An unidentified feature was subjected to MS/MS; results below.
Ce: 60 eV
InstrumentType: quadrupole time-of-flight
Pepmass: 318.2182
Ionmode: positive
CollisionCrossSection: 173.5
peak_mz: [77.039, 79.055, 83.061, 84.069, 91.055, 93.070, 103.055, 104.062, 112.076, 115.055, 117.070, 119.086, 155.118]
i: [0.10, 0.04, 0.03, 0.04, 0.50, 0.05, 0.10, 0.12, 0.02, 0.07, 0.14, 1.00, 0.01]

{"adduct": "[M+H]+", "formula": "C18H27N3O2", "groups": "amide; tertiary amine; benzene ring; piperazine", "smiles": "Cc1ccc(C)c(CN2CCN(C3(C(N)=O)CCOC3)CC2)c1"}
